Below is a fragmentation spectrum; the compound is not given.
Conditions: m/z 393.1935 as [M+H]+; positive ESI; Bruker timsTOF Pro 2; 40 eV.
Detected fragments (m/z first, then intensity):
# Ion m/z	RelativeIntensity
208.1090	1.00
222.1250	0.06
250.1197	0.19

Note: [M+H]+ assumed; M = 393.1935 - 1.0073 = 392.1862 Da.
Only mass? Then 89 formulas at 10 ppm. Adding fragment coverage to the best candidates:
C19H25FN4O4 +0.6 ppm, 100%
C20H29N2O4P -0.7 ppm, 100%
C21H29ClN2O3 -1.1 ppm, 100%
C22H24N4O3 +3.5 ppm, 100%
Tied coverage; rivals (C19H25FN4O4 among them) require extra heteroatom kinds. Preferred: C22H24N4O3, +3.5 ppm, RDBE 13.
Annotated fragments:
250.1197 C12H16N3O3+, loss of C10H9N
222.1250 C11H16N3O2+, loss of C11H9NO
208.1090 C10H14N3O2+, loss of C12H11NO
Fragment-to-structure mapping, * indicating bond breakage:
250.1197 *C(=O)CCc1c(C)nc(N2CCOCC2)[nH]c1=O
222.1250 *CCc1c(C)nc(N2CCOCC2)[nH]c1=O
208.1090 *Cc1c(C)nc(N2CCOCC2)[nH]c1=O
The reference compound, Cc1nc(N2CCOCC2)[nH]c(=O)c1CCC(=O)Nc1cccc2ccccc12, has the formula C22H24N4O3.
